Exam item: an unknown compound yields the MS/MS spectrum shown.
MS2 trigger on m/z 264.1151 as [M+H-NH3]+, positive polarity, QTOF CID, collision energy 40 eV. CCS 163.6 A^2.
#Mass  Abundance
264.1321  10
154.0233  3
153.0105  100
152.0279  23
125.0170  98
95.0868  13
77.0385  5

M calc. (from [M+H-NH3]+): 264.1151 + 16.0193 = 280.1344 Da
Of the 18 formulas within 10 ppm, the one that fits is C15H21ClN2O (+0.5 ppm, RDBE 6).
Taking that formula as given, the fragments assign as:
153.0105 C8H6ClO+, loss of C7H13N
152.0279 C8H7ClN+, loss of C7H12O
125.0170 C7H6Cl+, loss of C8H13NO; chlorobenzyl
95.0868 C7H11+, loss of C8H8ClNO
77.0385 C6H5+, loss of C9H14ClNO; phenyl
The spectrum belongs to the C15H21ClN2O compound Cc1cc(Cl)cc(C(=O)NC(CN)C2CCCC2)c1.
